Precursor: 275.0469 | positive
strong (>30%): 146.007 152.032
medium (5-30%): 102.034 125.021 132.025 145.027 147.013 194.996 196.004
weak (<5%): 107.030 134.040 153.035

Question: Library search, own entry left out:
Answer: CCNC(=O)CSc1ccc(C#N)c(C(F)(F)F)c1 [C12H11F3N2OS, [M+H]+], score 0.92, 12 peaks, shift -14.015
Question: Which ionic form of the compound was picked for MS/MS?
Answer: [M+H]+
Question: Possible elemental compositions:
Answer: C11H9F3N2OS (+3.1 ppm), C9H11F4O3P (+5.2 ppm), C16H6N2O3 (+6.5 ppm), C8H16ClO6P (+8.5 ppm), C6H16ClN4O2PS (-8.7 ppm); 50 CHNOPSFCl formulas within 10 ppm
Question: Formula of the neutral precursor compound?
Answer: C11H9F3N2OS
Question: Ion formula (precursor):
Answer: C11H10F3N2OS+
Question: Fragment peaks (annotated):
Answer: 145.027 C7H4F3+; 134.040 C8H5FN+; 102.034 C7H4N+
Question: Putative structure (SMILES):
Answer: CNC(=O)CSc1ccc(C#N)c(C(F)(F)F)c1
Question: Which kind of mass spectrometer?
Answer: Bruker timsTOF Pro 2
Question: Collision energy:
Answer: 60 eV
Question: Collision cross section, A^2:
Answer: 161.3
